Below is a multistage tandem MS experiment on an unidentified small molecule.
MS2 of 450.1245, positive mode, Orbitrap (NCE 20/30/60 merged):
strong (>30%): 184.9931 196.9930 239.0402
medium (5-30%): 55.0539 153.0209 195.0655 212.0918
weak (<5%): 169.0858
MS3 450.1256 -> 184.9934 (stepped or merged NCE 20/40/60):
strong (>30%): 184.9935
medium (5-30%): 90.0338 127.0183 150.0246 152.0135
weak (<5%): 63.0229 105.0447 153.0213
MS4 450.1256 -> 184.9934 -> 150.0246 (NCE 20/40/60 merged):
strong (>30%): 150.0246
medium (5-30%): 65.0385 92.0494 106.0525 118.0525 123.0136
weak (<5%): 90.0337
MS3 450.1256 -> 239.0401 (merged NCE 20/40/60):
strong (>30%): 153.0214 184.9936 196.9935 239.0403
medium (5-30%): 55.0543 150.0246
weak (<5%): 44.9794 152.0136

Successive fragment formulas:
C21H25ClN3O4S+ -(C14H19NO4)-> C7H6ClN2S+ -(Cl)-> C7H6N2S+
C21H25ClN3O4S+ -(C10H13NO4)-> C11H12ClN2S+
Question: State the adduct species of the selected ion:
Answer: [M+H]+
Question: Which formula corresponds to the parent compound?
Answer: C21H24ClN3O4S
Question: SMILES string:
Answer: COc1cc(C(=O)NC(=S)Nc2cccc(Cl)c2N2CCCC2)cc(OC)c1OC
